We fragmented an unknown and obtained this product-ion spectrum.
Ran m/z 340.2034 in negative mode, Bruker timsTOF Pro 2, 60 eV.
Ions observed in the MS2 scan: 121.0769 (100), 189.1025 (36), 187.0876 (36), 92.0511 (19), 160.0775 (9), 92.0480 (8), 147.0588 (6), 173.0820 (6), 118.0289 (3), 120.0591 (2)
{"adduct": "[M-H]-", "formula": "C20H27N3O2", "groups": "amide, urea, benzene ring", "smiles": "O=C(NCCC1=CCCCC1)NCc1cccc(NC(=O)C2CC2)c1"}
